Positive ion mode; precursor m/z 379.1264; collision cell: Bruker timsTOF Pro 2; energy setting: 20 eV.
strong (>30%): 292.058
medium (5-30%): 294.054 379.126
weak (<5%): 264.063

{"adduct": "[M+H]+", "formula": "C17H22N4O2S2", "fragments": "292.058 C13H14N3OS2+", "neutral_losses": "C4H9NO (morpholine) to 292.058", "groups": "amide; thioether; morpholine; thiophene", "smiles": "CC(Sc1nnc(Cc2cccs2)n1C1CC1)C(=O)N1CCOCC1"}
